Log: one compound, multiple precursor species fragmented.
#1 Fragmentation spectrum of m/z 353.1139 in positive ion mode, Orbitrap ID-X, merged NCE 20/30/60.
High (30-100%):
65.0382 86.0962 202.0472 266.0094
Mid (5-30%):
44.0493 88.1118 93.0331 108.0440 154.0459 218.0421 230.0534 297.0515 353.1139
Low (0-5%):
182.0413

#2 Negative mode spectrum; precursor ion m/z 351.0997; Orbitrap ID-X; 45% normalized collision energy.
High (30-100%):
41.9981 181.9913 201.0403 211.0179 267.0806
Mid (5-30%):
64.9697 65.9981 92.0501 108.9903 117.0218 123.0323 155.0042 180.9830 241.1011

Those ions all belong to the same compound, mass 352.1066 from 353.1139 as [M+H]+, 352.1070 from 351.0997 as [M-H]-.
1. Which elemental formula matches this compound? C14H19F3N2O3S
2. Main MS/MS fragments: from the [M+H]+ precursor, 266.0094 C9H7F3NO3S+; 202.0472 C9H7F3NO+; 88.1118 C5H14N+; 86.0962 C5H12N+; 44.0493 C2H6N+
3. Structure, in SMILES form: CCCCN(C)S(=O)(=O)c1ccc(NC(=O)CC(F)(F)F)cc1
